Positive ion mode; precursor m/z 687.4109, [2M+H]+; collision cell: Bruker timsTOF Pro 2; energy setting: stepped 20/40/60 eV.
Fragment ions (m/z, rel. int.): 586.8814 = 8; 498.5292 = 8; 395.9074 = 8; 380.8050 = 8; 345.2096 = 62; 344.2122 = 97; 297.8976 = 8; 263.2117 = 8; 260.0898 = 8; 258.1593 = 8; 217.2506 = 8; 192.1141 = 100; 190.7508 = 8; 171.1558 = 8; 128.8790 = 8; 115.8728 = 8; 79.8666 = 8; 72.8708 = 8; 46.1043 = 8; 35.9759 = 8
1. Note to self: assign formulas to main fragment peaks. 258.1593 C15H20N3O+, 192.1141 C10H14N3O+
2. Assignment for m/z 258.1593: C15H20N3O+
3. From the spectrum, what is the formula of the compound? C18H25N5O2
4. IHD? 9
5. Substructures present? amide; piperidine; pyrazole
6. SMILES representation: c1[nH]ncc1C1OCCCC1C(=O)N1CCC(c2ccnn2C)CC1
